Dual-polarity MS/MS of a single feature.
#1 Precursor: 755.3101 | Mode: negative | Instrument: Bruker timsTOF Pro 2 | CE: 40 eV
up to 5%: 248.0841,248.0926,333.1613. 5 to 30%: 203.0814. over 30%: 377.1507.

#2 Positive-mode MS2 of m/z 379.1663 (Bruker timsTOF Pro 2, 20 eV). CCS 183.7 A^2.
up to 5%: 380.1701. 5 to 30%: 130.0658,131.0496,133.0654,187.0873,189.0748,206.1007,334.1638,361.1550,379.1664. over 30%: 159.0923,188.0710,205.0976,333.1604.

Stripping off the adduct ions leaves 378.1587 from 755.3101 as [2M-H]-, 378.1590 from 379.1663 as [M+H]+.
- Which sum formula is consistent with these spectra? C22H22N2O4
- For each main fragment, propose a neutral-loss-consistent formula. from the [2M-H]- precursor, 377.1507 C22H21N2O4-; 248.0926 C13H14NO4-; 203.0814 C11H11N2O2-
- Structural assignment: O=C(CC1CCOc2ccccc21)NC(Cc1c[nH]c2ccccc12)C(=O)O
